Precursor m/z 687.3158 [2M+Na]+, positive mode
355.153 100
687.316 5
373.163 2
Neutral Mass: 332.1637
Formula: C20H20N4O
Precursor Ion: C40H40N8NaO2+
Fragments: 355.153 C20H20N4NaO+
Instrument: Bruker timsTOF Pro 2
Collision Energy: 20 eV
Ccs: 264.1
